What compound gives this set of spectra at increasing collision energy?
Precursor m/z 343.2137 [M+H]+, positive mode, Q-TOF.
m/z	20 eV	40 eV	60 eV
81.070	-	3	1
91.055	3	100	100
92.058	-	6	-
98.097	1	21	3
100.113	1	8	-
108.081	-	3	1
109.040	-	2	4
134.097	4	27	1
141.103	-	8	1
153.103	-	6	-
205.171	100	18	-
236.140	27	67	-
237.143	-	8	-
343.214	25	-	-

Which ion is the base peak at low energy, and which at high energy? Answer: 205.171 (C13H21N2+) and 91.055 (C7H7+), respectively.
1. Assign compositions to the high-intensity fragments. 236.140 C12H18N3O2+, 205.171 C13H21N2+, 134.097 C9H12N+, 98.097 C6H12N+, 91.055 C7H7+
2. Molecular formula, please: C19H26N4O2
3. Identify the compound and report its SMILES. Cc1noc(C)c1NC(=O)N1CCN(Cc2ccccc2)C(C)(C)C1
4. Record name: 4-benzyl-N-(3,5-dimethyl-1,2-oxazol-4-yl)-3,3-dimethylpiperazine-1-carboxamide
